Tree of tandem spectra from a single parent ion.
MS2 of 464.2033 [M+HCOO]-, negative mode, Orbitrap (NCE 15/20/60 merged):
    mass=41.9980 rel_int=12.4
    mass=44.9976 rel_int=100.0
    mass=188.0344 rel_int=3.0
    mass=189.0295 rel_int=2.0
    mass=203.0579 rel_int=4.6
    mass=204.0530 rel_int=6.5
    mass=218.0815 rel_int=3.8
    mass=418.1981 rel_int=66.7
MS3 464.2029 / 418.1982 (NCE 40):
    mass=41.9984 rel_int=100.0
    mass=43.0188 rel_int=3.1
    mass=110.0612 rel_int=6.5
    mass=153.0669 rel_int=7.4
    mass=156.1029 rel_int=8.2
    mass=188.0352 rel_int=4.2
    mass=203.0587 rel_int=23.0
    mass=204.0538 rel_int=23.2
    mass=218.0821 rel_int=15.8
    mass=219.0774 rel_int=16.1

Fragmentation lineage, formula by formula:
C22H30N3O8-, minus CH2O2 gives C21H28N3O6-
Question: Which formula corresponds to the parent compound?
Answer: C21H29N3O6
Question: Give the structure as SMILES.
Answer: CCOC(=O)C1CCN(C(=O)NC2CC(=O)N(c3ccc(OC)c(OC)c3)C2)CC1
